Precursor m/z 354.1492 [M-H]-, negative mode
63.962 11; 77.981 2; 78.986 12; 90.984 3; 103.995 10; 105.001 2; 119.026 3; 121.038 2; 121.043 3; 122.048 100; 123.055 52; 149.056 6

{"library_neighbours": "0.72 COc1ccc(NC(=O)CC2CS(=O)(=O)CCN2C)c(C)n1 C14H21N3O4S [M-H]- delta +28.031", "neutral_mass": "355.1566", "candidate_formulas": "C16H25N3O4S (-0.3 ppm), C13H23F2N3O6 (+2.8 ppm), C15H28F2NO2PS (+5.2 ppm), C15H30ClNO4S (-5.4 ppm); 58 CHNOPSFCl formulas within 10 ppm", "formula": "C16H25N3O4S", "name": "2-(4-methyl-1,1-dioxo-1lambda6-thiomorpholin-3-yl)-N-[5-methyl-2-(propan-2-yloxy)pyridin-3-yl]acetamide", "smiles": "Cc1cnc(OC(C)C)c(NC(=O)CC2CS(=O)(=O)CCN2C)c1", "instrument": "Bruker timsTOF Pro 2", "collision_energy": "60 eV", "ccs": "186.8"}
